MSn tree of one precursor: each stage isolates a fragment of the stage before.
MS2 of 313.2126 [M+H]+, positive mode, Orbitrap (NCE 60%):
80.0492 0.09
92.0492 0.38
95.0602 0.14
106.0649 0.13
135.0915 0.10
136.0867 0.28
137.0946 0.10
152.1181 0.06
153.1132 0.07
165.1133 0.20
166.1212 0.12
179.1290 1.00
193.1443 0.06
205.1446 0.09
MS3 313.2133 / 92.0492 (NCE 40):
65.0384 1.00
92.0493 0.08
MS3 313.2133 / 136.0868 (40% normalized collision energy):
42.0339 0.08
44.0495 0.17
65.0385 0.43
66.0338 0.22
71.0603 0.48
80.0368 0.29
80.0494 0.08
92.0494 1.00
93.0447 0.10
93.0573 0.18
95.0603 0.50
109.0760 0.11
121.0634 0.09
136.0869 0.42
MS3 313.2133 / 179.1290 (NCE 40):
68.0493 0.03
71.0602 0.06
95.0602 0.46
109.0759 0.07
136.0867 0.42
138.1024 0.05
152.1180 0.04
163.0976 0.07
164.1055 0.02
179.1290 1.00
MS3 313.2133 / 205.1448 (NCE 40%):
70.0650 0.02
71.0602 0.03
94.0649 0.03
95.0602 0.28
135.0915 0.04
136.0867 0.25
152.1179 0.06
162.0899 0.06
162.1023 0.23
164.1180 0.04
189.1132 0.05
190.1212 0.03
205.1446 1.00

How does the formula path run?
C17H25N6+, minus C11H19N5 gives C6H6N+
C17H25N6+, minus C10H15N3 gives C7H10N3+
C17H25N6+, minus C8H10N2 gives C9H15N4+
C17H25N6+, minus C6H8N2 gives C11H17N4+
FORMULA	C17H24N6
NAME	N,N,4-trimethyl-6-{4-[(pyridin-4-yl)methyl]piperazin-1-yl}pyrimidin-2-amine
SMILES	c1(N(C)C)nc(C)cc(N2CCN(Cc3ccncc3)CC2)n1
